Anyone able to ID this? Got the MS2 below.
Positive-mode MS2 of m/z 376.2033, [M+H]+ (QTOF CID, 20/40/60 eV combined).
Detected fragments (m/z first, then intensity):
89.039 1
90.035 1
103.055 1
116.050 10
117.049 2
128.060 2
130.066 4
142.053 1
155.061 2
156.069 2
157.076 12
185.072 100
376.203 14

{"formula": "C23H25N3O2", "smiles": "c1cccc(OCC2CCN(C(=O)c3ccc(-n4ccc(C)n4)cc3)CC2)c1"}
